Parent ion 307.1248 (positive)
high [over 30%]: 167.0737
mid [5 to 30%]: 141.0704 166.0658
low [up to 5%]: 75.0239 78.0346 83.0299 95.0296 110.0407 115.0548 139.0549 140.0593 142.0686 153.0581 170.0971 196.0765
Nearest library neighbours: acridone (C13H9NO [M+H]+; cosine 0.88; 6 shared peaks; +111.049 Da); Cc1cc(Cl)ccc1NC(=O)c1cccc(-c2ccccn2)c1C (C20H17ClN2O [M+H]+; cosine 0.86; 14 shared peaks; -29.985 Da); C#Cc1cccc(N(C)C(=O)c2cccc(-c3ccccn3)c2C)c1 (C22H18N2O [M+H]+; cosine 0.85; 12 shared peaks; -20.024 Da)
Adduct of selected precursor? [M+H]+
Formulas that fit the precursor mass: C19H15FN2O (+2.2 ppm), C9H16F2N8S (-3.7 ppm), C15H24Cl2O2 (+7.1 ppm), C12H12F2N8 (+7.3 ppm); 41 CHNOPSFCl formulas within 10 ppm
What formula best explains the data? C19H15FN2O
Which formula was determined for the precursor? C19H16FN2O+
Suggested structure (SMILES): Cc1c(C(=O)Nc2cccc(F)c2)cccc1-c1ccccn1
Give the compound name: N-(3-fluorophenyl)-2-methyl-3-(pyridin-2-yl)benzamide
Instrument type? Bruker timsTOF Pro 2
Energy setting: 60 eV
Collision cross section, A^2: 179.8
